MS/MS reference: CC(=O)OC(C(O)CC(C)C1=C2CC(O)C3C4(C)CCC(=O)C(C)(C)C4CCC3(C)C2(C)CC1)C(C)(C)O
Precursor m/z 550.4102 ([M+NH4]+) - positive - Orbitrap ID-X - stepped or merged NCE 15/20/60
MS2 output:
81.070:33[C6H9+] 93.070:43[C7H9+] 95.085:46[C7H11+] 105.070:44[C8H9+] 107.085:93[C8H11+] 109.101:39[C8H13+] 119.085:66[C9H11+] 121.101:100[C9H13+] 133.101:64[C10H13+] 135.117:51[C10H15+] 145.101:54[C11H13+] 147.117:50[C11H15+] 159.117:65[C12H15+] 161.132:32[C12H17+] 163.112:34[C11H15O+] 201.164:25[C15H21+] 205.159:41[C14H21O+] 219.175:36[C15H23O+] 497.364:41[C32H49O4+] 515.374:29[C32H51O5+]
